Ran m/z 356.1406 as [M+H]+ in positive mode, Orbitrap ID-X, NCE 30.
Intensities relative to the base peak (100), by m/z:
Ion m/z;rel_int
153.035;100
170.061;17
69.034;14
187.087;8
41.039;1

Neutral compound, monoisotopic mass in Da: 355.1332. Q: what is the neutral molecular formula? C19H18FN3O3. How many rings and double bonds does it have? 12. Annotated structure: COc1ccc(C(=O)NCC(C)c2nc(-c3ccccc3)no2)c(F)c1.
